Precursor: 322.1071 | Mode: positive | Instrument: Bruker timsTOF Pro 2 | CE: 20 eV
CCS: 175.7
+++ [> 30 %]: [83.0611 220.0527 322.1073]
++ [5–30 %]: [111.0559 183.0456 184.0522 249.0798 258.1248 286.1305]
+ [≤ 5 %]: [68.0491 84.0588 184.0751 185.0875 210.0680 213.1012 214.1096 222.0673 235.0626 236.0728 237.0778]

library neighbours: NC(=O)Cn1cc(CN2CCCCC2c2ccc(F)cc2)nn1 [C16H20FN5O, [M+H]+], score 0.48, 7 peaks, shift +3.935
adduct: [M+H]+
formula: C14H16ClN5O2
fragments: 286.1305 C14H16N5O2+; 184.0522 C9H11ClNO+
neutral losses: ClH (hydrogen chloride) to 286.1305
smiles: CC1CN(Cc2cn(CC(N)=O)nn2)c2cccc(Cl)c2O1
name: 2-{4-[(8-chloro-2-methyl-3,4-dihydro-2H-1,4-benzoxazin-4-yl)methyl]-1H-1,2,3-triazol-1-yl}acetamide
